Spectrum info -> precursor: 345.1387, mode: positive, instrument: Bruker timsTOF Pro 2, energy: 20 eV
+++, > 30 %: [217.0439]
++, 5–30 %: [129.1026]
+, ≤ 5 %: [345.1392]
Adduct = [M+H]+
Neutral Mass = 344.1307
Precursor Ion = C17H21N4O2S+
Fragments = 217.0439 C11H9N2OS+, 129.1026 C6H13N2O+
Formula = C17H20N4O2S
Rdbe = 10
Groups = lactam; urea; pyridine; thiophene
Smiles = Cc1cc(-c2ncccc2NC(=O)NC2C(=O)NCCC2C)cs1
Name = 3-(4-methyl-2-oxopiperidin-3-yl)-1-[2-(5-methylthiophen-3-yl)pyridin-3-yl]urea
